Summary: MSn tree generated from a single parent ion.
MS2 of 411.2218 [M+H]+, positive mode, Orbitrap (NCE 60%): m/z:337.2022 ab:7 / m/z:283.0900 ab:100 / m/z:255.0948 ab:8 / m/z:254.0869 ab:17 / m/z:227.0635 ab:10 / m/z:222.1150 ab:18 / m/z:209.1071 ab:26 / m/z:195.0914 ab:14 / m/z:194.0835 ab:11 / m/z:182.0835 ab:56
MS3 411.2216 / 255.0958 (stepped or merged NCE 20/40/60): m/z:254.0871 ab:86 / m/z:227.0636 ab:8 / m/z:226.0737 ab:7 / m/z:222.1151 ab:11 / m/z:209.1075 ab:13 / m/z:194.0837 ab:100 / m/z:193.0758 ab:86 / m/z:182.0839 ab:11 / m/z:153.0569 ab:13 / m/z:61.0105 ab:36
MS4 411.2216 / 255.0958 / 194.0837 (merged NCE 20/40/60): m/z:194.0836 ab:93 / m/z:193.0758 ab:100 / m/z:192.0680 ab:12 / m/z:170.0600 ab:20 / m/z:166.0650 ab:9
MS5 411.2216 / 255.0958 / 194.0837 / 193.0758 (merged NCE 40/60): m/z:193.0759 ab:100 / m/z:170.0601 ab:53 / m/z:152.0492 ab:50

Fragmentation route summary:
C23H31N4OS+, minus C8H16N2O gives C15H15N2S+, minus C2H5S gives C13H10N2+, minus H gives C13H9N2+
Formula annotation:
C23H30N4OS
What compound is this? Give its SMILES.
CCCN1CCN(C(=O)c2ccc(-c3ccc(N4CCSCC4)nc3)cc2)CC1
Which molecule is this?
4-{5-[4-(4-PROPYLPIPERAZINE-1-CARBONYL)PHENYL]PYRIDIN-2-YL}THIOMORPHOLINE
